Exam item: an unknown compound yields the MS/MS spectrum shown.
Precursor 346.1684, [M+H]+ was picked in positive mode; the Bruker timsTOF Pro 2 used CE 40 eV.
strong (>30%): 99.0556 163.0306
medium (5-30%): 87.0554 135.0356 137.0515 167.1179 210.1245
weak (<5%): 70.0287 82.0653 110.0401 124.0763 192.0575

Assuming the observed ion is [M+H]+, M is 346.1684 - 1.0073 = 345.1611 Da.
Taking C17H20FN5O2 from the 47 candidates at 10 ppm (+3.0 ppm error, RDBE 10).
Consistent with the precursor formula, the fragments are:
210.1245 C10H16N3O2+, loss of C7H5FN2
163.0306 C8H4FN2O+, loss of C9H17N3O
135.0356 C7H4FN2+, loss of C10H17N3O2
99.0556 C4H7N2O+, loss of C13H14FN3O
87.0554 C3H7N2O+, loss of C14H14FN3O
Substructure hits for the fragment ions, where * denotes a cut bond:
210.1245 *C(=O)N1CCC(CN2CCNC2=O)CC1
163.0306 *C(=O)c1ncc2c(F)cccn12
135.0356 *c1ncc2c(F)cccn12
99.0556 *CN1CCNC1=O
Name: 1-[(1-{8-fluoroimidazo[1,5-a]pyridine-3-carbonyl}piperidin-4-yl)methyl]imidazolidin-2-one; Formula: C17H20FN5O2; SMILES: O=C1NCCN1CC1CCN(C(=O)c2ncc3c(F)cccn23)CC1
